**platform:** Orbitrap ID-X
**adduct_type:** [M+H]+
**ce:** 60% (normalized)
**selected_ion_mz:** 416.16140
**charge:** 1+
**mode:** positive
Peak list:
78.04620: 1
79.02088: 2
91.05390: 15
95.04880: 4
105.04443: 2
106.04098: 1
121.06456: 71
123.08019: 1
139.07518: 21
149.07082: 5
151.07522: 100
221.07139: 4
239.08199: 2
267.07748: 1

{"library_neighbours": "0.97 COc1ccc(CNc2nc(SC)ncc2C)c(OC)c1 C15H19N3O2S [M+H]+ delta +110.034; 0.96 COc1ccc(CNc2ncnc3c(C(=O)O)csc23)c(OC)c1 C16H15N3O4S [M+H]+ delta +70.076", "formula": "C24H21N3O4", "fragments": "151.07522 C9H11O2+; 139.07518 C8H11O2+; 121.06456 C8H9O+; 95.04880 C6H7O+; 91.05390 C7H7+", "groups": "amide, methoxy, benzene ring", "smiles": "COc1ccc(CNC(=O)c2nn(-c3ccccc3)c3ccccc3c2=O)c(OC)c1"}
